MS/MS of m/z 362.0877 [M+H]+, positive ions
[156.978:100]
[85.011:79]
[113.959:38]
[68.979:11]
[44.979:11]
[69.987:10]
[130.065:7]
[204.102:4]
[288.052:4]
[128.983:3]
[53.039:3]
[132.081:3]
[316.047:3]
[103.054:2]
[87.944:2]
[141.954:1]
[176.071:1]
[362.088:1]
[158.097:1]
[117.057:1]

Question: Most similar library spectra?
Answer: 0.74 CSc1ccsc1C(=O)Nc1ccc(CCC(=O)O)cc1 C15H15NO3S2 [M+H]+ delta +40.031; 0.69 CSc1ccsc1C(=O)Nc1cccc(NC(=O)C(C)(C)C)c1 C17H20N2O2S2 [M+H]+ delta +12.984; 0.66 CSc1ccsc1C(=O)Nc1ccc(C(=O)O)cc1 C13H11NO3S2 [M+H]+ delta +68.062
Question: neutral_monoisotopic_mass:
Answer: 361.0806
Question: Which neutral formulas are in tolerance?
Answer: C18H19NO3S2 (-0.6 ppm), C12H12N9O3P (+1.0 ppm), C14H16FNO9 (-1.3 ppm), C19H12FN5S (+1.9 ppm), C11H25ClN3O2PS2 (-2.8 ppm); 55 CHNOPSFCl formulas within 5 ppm
Question: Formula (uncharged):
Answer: C18H19NO3S2
Question: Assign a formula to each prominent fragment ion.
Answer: 156.978 C6H5OS2+, 130.065 C9H8N+, 113.959 C4H2S2+, 85.011 C4H5S+, 44.979 CHS+
Question: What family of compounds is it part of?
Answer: Organic acids and derivatives > Carboxylic acids and derivatives > Amino acids, peptides, and analogues
Question: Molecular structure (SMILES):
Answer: CCOC(=O)C1Cc2ccccc2CN1C(=O)c1ccc(SC)s1
Question: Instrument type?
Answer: Orbitrap ID-X, MSn scans merged into one pseudo-MS2
Question: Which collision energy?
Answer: NCE 15/20/40/60 merged
